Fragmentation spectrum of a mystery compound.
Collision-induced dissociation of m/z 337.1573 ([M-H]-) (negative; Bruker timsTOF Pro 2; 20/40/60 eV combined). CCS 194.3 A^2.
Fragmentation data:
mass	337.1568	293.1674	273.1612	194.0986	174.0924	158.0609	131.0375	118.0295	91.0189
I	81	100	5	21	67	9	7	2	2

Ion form [M-H]-; neutral M computed as 337.1573 + 1.0073 = 338.1646.
43 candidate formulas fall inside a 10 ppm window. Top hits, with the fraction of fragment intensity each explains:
C17H23FN2O4 +1.2 ppm, 100%
C20H22N2O3 +4.5 ppm, 100%
C10H20F2N8O3 +5.7 ppm, 99%
C14H23N6O2P +7.6 ppm, 100%
Both C17H23FN2O4 and C20H22N2O3 account for the product ions equally. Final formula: C17H23FN2O4 (+1.2 ppm, RDBE 7).
How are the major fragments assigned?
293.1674 C16H22FN2O2-, loss of carbon dioxide (CO2)
194.0986 C11H13FNO-, loss of C6H9NO3
174.0924 C11H12NO-, loss of C6H10FNO3
158.0609 C10H8NO-, loss of C7H14FNO3
131.0375 C8H5NO-, loss of C9H17FNO3
Match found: C17H23FN2O4 / CC(C)CC(=O)Nc1ccc(C(=O)NC(C(=O)O)C(C)C)cc1F
